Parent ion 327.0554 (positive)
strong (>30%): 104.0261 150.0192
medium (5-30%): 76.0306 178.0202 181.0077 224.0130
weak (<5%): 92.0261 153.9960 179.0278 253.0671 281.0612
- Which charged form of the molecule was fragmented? [M+H]+
- What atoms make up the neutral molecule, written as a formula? C15H10N4O3S
- For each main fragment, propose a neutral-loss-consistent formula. 281.0612 C15H11N3OS+; 150.0192 C7H4NO3+; 76.0306 C6H4+
- Neutral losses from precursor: NO2 (a nitro radical) to 281.0612
- Groups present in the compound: amide; nitro; benzene ring
- Proposed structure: O=C(Nc1nc(-c2ccccc2)ns1)c1cccc([N+](=O)[O-])c1
- Instrument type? Bruker timsTOF Pro 2
- Energy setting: 40 eV
- Collision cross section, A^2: 177.1
